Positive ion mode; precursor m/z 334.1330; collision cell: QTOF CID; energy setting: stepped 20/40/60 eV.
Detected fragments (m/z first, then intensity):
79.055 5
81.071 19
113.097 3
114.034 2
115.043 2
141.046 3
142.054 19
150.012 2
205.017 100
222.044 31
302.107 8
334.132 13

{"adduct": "[M+H]+", "formula": "C17H20ClN3O2", "smiles": "COC1CCC(NC(=O)c2ccn(-c3ccc(Cl)cc3)n2)CC1"}
